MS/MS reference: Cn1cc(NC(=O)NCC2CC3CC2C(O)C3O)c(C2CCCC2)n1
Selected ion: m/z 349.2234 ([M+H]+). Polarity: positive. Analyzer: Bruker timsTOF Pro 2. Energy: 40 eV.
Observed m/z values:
moz: [93.0700, 95.0857, 122.0967, 124.0512, 140.1076, 141.0780, 166.1347, 192.1140]
height: [10, 6, 9, 31, 12, 6, 7, 100]
